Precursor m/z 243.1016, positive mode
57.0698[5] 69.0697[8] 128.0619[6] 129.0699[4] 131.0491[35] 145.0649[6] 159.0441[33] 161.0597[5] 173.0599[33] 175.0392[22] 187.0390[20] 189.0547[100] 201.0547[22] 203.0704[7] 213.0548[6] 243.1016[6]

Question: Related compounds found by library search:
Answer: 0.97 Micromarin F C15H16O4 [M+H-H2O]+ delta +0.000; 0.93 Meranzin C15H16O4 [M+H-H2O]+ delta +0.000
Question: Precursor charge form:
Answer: [M+H-H2O]+
Question: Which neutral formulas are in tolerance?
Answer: C15H16O4 (+0.1 ppm), C7H18ClFN4O3 (-1.0 ppm), C8H16N6O2S (-2.5 ppm), C9H17N4O3P (+4.1 ppm); 10 CHNOPSFCl formulas within 5 ppm
Question: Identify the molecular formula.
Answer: C15H16O4
Question: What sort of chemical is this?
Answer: Coumarins and derivatives
Question: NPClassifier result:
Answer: Shikimates and Phenylpropanoids / Coumarins / Simple coumarins
Question: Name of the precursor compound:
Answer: Auraptenol
Question: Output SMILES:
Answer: C=C(C)C(O)Cc1c(OC)ccc2ccc(=O)oc12
Question: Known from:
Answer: Murraya paniculata, Cnidium monnieri, Murraya exotica
Question: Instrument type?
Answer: Orbitrap ID-X
Question: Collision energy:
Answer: NCE 30
